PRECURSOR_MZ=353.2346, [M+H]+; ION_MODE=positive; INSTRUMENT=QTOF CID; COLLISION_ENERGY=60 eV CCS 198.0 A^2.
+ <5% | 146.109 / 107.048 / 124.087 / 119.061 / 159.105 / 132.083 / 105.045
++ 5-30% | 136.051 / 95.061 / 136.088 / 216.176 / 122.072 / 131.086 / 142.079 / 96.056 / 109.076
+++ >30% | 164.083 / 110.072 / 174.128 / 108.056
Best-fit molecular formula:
C21H28N4O
Annotated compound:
3-(7-tert-butyl-1,2,3,4-tetrahydroisoquinolin-2-yl)-1-(1-methyl-1H-pyrazol-4-yl)pyrrolidin-2-one
Propose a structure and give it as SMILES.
Cn1cc(N2CCC(N3CCc4ccc(C(C)(C)C)cc4C3)C2=O)cn1
